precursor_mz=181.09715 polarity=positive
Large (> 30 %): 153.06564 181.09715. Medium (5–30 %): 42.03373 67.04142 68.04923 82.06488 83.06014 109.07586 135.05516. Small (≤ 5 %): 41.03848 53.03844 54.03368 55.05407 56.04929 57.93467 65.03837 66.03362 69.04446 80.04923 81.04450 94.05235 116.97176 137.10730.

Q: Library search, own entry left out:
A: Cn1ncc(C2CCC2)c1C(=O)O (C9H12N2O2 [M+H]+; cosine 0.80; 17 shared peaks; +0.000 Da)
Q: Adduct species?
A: [M+H]+
Q: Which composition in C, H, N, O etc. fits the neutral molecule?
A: C9H12N2O2
Q: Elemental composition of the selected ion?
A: C9H13N2O2+
Q: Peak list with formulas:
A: 153.06564 C7H9N2O2+, 109.07586 C6H9N2+, 83.06014 C4H7N2+
Q: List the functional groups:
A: carboxylic acid; pyrazole
Q: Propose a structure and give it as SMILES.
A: Cn1ncc(C(=O)O)c1C1CCC1
Q: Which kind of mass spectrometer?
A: Orbitrap ID-X, MSn scans merged into one pseudo-MS2
Q: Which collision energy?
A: stepped or merged NCE 20/30/40/60
